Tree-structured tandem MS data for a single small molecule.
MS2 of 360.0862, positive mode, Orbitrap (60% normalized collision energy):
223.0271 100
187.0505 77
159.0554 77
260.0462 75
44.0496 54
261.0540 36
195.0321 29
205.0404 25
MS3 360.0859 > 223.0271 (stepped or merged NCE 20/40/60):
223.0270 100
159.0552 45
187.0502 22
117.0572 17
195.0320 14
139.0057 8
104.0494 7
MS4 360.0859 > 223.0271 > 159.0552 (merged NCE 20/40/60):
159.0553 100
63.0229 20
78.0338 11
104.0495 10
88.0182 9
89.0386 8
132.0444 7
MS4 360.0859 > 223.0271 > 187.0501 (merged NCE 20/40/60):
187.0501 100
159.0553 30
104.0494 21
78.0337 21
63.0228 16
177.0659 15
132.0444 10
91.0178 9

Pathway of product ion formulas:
C16H15ClN5O3+ -(C6H7N3O)-> C10H8ClN2O2+ -(CHClO)-> C9H7N2O+
C16H15ClN5O3+ -(C6H7N3O)-> C10H8ClN2O2+ -(ClH)-> C10H7N2O2+
Q: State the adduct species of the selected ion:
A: [M+H]+
Q: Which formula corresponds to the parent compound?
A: C16H14ClN5O3
Q: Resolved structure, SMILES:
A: NC(=O)c1ccc(NC(=O)c2ccc(Cl)c(N3CCNC3=O)c2)cn1
